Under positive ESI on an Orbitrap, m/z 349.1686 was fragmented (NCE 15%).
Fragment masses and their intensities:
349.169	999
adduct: [M+H]+
neutral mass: 348.1620
formula: C17H24N4O2S
precursor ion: C17H25N4O2S+
